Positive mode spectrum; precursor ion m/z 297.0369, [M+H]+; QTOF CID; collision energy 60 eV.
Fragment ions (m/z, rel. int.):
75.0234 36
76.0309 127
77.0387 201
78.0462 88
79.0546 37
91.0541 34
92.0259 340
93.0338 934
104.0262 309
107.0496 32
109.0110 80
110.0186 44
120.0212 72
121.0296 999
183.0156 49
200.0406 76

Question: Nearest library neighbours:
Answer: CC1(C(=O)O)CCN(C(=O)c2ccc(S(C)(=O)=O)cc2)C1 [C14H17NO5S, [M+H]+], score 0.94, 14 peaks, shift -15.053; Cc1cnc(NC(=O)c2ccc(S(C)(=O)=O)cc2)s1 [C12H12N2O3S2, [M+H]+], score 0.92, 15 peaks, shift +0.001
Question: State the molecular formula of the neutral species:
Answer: C12H12N2O3S2
Question: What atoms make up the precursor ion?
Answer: C12H13N2O3S2+
Question: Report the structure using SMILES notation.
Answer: C(=O)(Nc1nc(C)cs1)c1ccc(S(C)(=O)=O)cc1
